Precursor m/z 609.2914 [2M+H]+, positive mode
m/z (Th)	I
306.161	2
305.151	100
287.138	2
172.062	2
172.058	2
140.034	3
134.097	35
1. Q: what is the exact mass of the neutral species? 304.1423
2. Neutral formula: C16H20N2O4
3. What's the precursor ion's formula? C32H41N4O8+
4. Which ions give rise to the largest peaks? 305.151 C16H21N2O4+; 134.097 C9H12N+
5. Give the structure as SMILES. CCc1ccc(N2CC(C(=O)NCC(=O)OC)CC2=O)cc1
6. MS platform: Bruker timsTOF Pro 2
7. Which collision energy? 40 eV
8. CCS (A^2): 241.5
